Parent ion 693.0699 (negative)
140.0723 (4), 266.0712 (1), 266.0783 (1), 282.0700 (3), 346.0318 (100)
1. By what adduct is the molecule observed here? [2M-H]-
2. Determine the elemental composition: C14H15ClFNO4S
3. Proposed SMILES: O=C(O)C1CC2CCC1N2S(=O)(=O)Cc1ccc(Cl)c(F)c1
4. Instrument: Bruker timsTOF Pro 2
5. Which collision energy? 40 eV
6. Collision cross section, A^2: 242.8
